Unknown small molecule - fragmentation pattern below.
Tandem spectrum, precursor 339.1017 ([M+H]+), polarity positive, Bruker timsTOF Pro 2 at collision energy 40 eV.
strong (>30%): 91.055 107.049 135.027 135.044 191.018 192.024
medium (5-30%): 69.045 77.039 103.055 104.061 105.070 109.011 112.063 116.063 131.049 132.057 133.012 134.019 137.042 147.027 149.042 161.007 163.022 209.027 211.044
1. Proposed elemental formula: C15H18N2O5S
2. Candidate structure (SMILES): Cc1noc(C)c1NS(=O)(=O)c1cc(C(=O)O)ccc1C(C)C
3. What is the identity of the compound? 3-[(3,5-dimethyl-1,2-oxazol-4-yl)sulfamoyl]-4-(propan-2-yl)benzoic acid
